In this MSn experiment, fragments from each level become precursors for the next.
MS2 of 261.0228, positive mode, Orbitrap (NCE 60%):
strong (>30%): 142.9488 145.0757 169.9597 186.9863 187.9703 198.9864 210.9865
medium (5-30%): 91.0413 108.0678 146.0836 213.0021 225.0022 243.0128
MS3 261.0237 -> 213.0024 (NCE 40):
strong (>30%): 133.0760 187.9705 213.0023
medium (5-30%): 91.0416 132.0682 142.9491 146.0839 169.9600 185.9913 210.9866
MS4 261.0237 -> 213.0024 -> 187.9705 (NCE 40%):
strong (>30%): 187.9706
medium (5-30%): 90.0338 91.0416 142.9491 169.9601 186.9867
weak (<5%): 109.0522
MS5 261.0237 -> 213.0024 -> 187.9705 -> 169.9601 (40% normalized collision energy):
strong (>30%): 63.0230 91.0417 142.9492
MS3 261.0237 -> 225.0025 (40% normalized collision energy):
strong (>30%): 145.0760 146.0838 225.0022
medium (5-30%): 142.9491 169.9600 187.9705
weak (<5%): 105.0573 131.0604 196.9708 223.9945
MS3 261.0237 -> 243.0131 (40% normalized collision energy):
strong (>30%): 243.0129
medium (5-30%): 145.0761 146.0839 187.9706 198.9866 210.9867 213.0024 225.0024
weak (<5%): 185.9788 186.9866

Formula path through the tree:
C9H14BrN2O2+ -(CH4O2)-> C8H10BrN2+
C9H14BrN2O2+ -(H4O2)-> C9H10BrN2+
C9H14BrN2O2+ -(H2O)-> C9H12BrN2O+
- The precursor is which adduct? [M+H]+
- MolecularFormula: C9H13BrN2O2
- Structure, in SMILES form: Cc1nc(NC(CO)CO)ccc1Br
- Give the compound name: 2-[(5-bromo-6-methylpyridin-2-yl)amino]propane-1,3-diol
